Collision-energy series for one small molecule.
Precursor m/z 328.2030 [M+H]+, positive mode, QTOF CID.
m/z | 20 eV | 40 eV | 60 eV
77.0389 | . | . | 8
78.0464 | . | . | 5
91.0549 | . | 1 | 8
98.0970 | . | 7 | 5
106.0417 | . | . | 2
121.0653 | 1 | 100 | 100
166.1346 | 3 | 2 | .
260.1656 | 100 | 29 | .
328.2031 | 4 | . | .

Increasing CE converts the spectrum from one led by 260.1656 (C16H22NO2+) to one led by 121.0653 (C8H9O+).
Empirical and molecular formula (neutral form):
C19H25N3O2
Q: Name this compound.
3-(4-methoxyphenyl)-1-{2-[(1H-pyrazol-1-yl)methyl]piperidin-1-yl}propan-1-one
Structure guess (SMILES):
COc1ccc(CCC(=O)N2CCCCC2Cn2cccn2)cc1
